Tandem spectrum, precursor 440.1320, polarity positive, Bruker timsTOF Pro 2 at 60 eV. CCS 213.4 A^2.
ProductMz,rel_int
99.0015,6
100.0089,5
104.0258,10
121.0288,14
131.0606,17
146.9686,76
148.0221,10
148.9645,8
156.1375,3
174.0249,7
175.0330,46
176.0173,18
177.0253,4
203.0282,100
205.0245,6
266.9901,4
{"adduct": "[M+H]+", "formula": "C19H25N3O5S2", "smiles": "O=C(c1ccc(S(=O)(=O)Nc2nccs2)cc1)N1CCC(CCO)(CCO)CC1", "name": "4-[4,4-bis(2-hydroxyethyl)piperidine-1-carbonyl]-N-(1,3-thiazol-2-yl)benzene-1-sulfonamide"}
